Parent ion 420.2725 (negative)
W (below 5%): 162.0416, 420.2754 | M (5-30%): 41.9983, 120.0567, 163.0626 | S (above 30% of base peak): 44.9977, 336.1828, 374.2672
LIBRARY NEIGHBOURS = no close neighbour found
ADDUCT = [M+HCOO]-
FORMULA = C19H33N7O
SMILES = CC(C)N1CCN(C2CCN(C(=O)NC3CCc4ncnn4C3)CC2)CC1
INSTRUMENT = Orbitrap ID-X, MSn scans merged into one pseudo-MS2
COLLISION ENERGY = stepped or merged NCE 15/20/40/60
